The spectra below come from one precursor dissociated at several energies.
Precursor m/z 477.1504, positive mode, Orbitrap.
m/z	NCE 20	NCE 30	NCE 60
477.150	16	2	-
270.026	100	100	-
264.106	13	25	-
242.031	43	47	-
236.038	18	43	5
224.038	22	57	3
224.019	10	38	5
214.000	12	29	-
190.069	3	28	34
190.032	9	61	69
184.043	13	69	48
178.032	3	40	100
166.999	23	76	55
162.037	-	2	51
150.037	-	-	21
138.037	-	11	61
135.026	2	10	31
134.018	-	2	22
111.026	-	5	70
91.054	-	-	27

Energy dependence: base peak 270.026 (C11H12NO3S2+) at low CE -> 178.032 (C9H8NOS+) at high CE.
ADDUCT	[M+H]+
FRAGMENTS	270.026 C11H12NO3S2+; 264.106 C14H18NO2S+; 242.031 C10H12NO2S2+; 236.038 C11H10NO3S+; 224.038 C10H10NO3S+; 224.019 C10H10NOS2+; 214.000 C8H8NO2S2+; 190.069 C11H12NS+
FORMULA	C23H28N2O5S2
NAME	Temocapril
SMILES	CCOC(=O)C(CCc1ccccc1)NC1CSC(c2cccs2)CN(CC(=O)O)C1=O
